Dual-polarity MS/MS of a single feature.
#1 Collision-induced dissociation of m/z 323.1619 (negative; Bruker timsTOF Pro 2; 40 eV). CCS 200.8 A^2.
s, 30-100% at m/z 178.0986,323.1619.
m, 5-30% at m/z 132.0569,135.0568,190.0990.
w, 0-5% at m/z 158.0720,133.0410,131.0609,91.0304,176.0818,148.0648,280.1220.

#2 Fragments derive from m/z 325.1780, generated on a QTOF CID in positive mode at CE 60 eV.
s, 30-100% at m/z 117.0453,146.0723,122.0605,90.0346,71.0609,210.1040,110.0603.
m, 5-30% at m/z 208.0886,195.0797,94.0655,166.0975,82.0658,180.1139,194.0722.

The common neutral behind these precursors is 324.1692 from 323.1619 as [M-H]-, 324.1707 from 325.1780 as [M+H]+.
Top-ranked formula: C17H20N6O. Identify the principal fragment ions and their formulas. from the [M+H]+ precursor, 166.0975 C8H12N3O+; 146.0723 C8H8N3+; 117.0453 C7H5N2+; 94.0655 C6H8N+; 90.0346 C6H4N+. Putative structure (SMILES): Cc1nc(N2CCC(c3cc(O)nc(N(C)C)n3)C2)ccc1C#N.
